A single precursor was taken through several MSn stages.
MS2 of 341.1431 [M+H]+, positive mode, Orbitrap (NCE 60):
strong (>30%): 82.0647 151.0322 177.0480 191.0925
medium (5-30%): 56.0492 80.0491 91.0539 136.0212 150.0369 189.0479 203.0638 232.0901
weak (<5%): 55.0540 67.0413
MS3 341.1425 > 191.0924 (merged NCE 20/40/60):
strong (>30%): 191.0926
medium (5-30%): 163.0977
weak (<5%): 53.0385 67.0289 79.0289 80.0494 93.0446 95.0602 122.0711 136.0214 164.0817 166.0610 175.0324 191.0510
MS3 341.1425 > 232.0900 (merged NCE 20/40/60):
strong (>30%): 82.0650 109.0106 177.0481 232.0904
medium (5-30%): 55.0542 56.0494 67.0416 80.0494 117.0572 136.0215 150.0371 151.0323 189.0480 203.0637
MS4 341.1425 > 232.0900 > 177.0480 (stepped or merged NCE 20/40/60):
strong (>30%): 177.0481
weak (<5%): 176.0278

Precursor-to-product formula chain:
C18H21N4OS+ -(C6H7NO)-> C12H14N3S+ -(C3H5N)-> C9H9N2S+
Formula	C18H20N4OS
Name	2-{4-[(5-cyclopropyl-1,2-oxazol-3-yl)methyl]piperazin-1-yl}-1,3-benzothiazole
Smiles	c1ccc2sc(N3CCN(Cc4cc(C5CC5)on4)CC3)nc2c1
